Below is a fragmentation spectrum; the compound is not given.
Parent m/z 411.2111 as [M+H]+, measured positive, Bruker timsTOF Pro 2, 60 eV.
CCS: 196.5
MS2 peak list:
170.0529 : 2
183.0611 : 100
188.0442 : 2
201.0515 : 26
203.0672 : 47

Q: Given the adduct [M+H]+, what is the neutral mass? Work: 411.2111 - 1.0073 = 410.2038 Da.
Accurate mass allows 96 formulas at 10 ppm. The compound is C22H24F2N6 (+1.9 ppm, 13 rings plus double bonds).
Reading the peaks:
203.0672 C13H9F2+, loss of C9H16N6
201.0515 C13H7F2+, loss of C9H18N6
183.0611 C13H8F+, loss of C9H17FN6
Possible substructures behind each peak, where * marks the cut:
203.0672 *C(c1ccc(F)cc1)c1ccc(F)cc1
201.0515 *C(c1ccc(F)cc1)c1ccc(F)cc1
Note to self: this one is Fc1ccc(C(c2ccc(F)cc2)N2CCN(Cc3nnnn3C3CC3)CC2)cc1, C22H24F2N6.
